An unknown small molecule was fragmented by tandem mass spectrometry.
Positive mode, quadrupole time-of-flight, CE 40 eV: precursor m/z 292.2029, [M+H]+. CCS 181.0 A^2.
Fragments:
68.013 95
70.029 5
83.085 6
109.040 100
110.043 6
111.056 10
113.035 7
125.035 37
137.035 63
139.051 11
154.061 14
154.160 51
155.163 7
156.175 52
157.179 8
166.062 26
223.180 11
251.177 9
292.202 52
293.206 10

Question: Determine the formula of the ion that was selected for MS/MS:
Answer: C16H26N3O2+
Question: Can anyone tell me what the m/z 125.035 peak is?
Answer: C5H5N2O2+
Question: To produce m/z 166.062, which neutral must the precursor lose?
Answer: C9H18
Question: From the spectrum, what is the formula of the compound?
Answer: C16H25N3O2
Question: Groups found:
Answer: amide, piperidine, pyrimidine
Question: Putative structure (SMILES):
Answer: Cc1nc(C(=O)N2CCC(CCC(C)C)CC2)cc(=O)[nH]1
